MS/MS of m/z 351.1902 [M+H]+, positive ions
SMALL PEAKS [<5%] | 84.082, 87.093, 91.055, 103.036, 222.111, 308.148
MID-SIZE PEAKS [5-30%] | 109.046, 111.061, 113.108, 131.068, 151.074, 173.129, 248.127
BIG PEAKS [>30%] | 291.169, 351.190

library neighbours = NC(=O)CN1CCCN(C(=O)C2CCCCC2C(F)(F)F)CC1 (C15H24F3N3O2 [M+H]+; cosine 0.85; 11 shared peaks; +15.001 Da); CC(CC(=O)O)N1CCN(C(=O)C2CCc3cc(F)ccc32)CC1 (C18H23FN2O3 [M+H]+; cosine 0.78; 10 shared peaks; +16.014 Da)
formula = C16H25F3N2O3
fragments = 291.169 C14H22F3N2O+, 173.129 C8H17N2O2+, 151.074 C7H10F3+, 131.068 C7H9F2+, 113.108 C6H13N2+
smiles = CC(CC(=O)O)N1CCN(C(=O)C2CCCC(C(F)(F)F)C2)CC1
instrument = Bruker timsTOF Pro 2
collision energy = stepped 20/40/60 eV
ccs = 184.7
